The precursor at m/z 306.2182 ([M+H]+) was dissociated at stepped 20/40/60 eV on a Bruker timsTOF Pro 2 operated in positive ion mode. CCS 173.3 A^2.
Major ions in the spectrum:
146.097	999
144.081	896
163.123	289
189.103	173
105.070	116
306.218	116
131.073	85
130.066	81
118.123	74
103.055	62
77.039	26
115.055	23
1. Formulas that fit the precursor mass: C10H27N9S (-0.3 ppm), C14H28FN3O3 (-1.8 ppm), C17H27N3O2 (+2.0 ppm), C16H32ClNO2 (-4.0 ppm), C12H25F2N7 (-9.9 ppm); 10 CHNOPSFCl formulas within 10 ppm
2. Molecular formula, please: C17H27N3O2
3. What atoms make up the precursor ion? C17H28N3O2+
4. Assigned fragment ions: 163.123 C10H15N2+; 146.097 C10H12N+; 144.081 C10H10N+
5. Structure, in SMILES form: CCCC(CCO)NC(=O)NC1CN(C)Cc2ccccc21
